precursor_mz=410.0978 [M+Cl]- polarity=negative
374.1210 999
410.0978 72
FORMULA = C15H25N3O4S2
FRAGMENTS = 374.1210 C15H24N3O4S2-
RDBE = 5
GROUPS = amide, tertiary amine, sulfonamide, morpholine, thiophene
SMILES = c1(C(CNC(=O)C(C)(C)NS(C)(=O)=O)N2CCOCC2)cccs1
INSTRUMENT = Orbitrap ID-X
COLLISION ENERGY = 15% (normalized)
